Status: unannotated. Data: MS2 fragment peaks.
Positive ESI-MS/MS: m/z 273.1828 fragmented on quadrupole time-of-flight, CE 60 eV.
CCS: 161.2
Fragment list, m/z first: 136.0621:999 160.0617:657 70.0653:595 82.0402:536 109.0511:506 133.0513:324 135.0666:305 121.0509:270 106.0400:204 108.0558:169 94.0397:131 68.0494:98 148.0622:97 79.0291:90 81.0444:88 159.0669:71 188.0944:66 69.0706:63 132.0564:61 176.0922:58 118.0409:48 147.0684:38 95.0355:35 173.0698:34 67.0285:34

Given [M+H]+, one obtains M = 273.1828 - 1.0073 = 272.1755 Da.
We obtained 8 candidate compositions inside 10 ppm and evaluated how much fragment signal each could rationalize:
C11H21FN6O -2.1 ppm, 45%
C14H20N6 +2.1 ppm, 100%
C13H25ClN4 -4.6 ppm, 27%
C13H24N2O4 +7.0 ppm, 70%
C18H24O2 -7.7 ppm, 13%
Since C14H20N6 explains more fragment intensity than any rival, it was chosen (+2.1 ppm, RDBE 8).
Annotated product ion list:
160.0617 C7H6N5+, loss of C7H15N
159.0669 C8H7N4+, loss of C6H14N2
148.0622 C6H6N5+, loss of C8H15N
136.0621 C5H6N5+, loss of C9H15N
133.0513 C6H5N4+, loss of C8H16N2
121.0509 C5H5N4+, loss of C9H16N2
81.0444 C4H5N2+, loss of C10H16N4
70.0653 C4H8N+, loss of C10H13N5; pyrrolinium (proline/pyrrolidine immonium)
68.0494 C4H6N+, loss of C10H15N5
These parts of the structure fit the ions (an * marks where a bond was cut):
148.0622 *C(*)Nc1nccn2cnnc12
136.0621 *Nc1nccn2cnnc12
121.0509 *c1nccn2cnnc12
81.0444 *NC1CCN(*)C1
Everything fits c1cn2cnnc2c(NC2CCN(C3CCCC3)C2)n1, a C14H20N6 molecule.
